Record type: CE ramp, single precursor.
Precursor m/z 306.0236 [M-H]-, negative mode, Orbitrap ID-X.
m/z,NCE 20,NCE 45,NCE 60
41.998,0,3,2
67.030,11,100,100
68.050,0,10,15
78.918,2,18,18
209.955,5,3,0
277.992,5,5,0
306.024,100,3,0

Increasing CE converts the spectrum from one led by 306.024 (C13H13BrN3O-) to one led by 67.030 (C3H3N2-).
{"fragments": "78.918 Br-; 67.030 C3H3N2-", "formula": "C13H14BrN3O", "smiles": "CCn1nccc1C(=O)Nc1ccc(Br)c(C)c1"}
